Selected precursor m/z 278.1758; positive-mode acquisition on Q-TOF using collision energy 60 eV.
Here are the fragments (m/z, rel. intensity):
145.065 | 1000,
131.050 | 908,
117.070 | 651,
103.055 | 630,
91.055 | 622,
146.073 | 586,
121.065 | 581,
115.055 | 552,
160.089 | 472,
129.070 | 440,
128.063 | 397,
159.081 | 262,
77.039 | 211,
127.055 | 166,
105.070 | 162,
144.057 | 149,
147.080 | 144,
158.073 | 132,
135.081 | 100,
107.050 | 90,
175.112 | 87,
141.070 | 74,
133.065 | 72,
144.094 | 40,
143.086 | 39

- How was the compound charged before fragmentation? [M+H]+
- Determine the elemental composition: C16H23NO3
- SMILES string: COc1ccc2c(c1)CCCC2CNC(=O)C(C)OC
